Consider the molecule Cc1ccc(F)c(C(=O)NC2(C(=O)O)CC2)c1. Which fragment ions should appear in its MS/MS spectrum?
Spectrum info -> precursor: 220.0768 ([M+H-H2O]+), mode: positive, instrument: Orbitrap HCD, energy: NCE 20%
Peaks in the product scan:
abundant, >30%: 192.0816 [C11H11FNO+]
less abundant, 5-30%: 137.0394 [C8H6FO+], 149.0758, 220.0765 [C12H11FNO2+]
